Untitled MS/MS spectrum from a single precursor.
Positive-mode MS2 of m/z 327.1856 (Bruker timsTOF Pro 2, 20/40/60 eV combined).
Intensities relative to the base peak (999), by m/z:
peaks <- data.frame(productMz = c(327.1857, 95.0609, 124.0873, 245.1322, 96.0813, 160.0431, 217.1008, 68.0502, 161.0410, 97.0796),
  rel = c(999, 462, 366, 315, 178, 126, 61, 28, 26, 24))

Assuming [M+H]+, what neutral mass results? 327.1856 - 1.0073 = 326.1783 Da.
The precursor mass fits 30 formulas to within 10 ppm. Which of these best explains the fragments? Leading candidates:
C13H20F2N8 +1.3 ppm, 97%
C15H26N4O2S +2.1 ppm, 98%
C17H27ClN2O2 +6.8 ppm, 85%
C16H27N2O3P +7.3 ppm, 97%
The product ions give C15H26N4O2S and C13H20F2N8 the same support; formula: C15H26N4O2S (+2.1 ppm, RDBE 5).
Here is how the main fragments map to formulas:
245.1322 C11H21N2O2S+, loss of C4H6N2
160.0431 C6H10NO2S+, loss of C9H17N3
124.0873 C6H10N3+, loss of C9H17NO2S
96.0813 C6H10N+, loss of C9H17N3O2S
95.0609 C5H7N2+, loss of C10H20N2O2S
The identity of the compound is CC(C)CN(Cc1cnn(C)c1)S(=O)(=O)N1CC2CCC1C2, formula C15H26N4O2S.
